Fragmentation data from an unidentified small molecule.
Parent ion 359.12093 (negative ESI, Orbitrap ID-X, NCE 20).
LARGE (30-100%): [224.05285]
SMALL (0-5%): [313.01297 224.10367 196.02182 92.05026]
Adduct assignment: [M-H]-. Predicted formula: C19H18F2N2O3. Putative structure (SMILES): c1c(F)cc(F)cc1CNC(=O)C1CC(=O)N(c2ccc(OC)cc2)C1.
